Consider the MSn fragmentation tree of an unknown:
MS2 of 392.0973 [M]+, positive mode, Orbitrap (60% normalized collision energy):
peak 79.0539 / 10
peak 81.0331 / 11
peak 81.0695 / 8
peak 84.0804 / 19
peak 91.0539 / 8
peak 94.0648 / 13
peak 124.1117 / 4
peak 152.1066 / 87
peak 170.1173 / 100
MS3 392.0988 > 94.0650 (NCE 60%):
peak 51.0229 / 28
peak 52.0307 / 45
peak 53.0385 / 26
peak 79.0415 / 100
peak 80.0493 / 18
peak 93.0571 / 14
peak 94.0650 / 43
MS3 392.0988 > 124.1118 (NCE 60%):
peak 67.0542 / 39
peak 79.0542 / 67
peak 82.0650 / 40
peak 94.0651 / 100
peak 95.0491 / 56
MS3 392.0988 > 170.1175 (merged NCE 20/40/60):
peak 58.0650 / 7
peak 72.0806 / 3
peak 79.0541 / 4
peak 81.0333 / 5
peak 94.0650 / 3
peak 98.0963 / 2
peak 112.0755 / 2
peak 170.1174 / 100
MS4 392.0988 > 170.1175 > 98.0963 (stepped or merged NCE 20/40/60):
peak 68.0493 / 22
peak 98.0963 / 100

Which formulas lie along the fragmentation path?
C19H22NO4S2+ -(C13H14O4S2)-> C6H8N+
C19H22NO4S2+ -(C11H8O4S2)-> C8H14N+
C19H22NO4S2+ -(C10H6O2S2)-> C9H16NO2+ -(C3H4O2)-> C6H12N+
Question: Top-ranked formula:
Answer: C19H22NO4S2+
Question: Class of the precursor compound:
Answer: Oxazinanes / Morpholines
Question: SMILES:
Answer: c1(C(O)(C(=O)OC2CC3C4OC4C(C2)[N+]3(C)C)c2cccs2)cccs1
Question: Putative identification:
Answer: Tiotropium
